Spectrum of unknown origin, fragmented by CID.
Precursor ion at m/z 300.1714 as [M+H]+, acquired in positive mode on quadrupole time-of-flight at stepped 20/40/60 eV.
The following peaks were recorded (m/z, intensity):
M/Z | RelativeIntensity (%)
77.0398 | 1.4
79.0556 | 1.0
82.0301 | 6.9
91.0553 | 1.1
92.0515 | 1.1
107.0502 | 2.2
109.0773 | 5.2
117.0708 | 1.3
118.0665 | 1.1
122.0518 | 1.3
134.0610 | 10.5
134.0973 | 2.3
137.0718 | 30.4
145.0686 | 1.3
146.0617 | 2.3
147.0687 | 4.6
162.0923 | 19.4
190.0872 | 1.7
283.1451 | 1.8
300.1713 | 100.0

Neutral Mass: 299.1634
Precursor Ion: C17H22N3O2+
Fragments: 162.0923 C10H12NO+, 137.0718 C7H9N2O+, 134.0610 C8H8NO+
Formula: C17H21N3O2
Rdbe: 9
Groups: amide; benzene ring; pyrazole
Smiles: CCc1nn(C)cc1C(=O)N1CC(C)Oc2cc(C)ccc21
